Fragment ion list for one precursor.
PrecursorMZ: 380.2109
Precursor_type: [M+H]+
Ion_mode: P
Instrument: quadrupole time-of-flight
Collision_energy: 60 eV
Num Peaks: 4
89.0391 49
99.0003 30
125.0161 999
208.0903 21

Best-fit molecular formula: C20H30ClN3O2. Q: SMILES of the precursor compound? CC(NC(=O)C(C)(C)C)C(=O)NC1CCN(Cc2ccc(Cl)cc2)CC1.
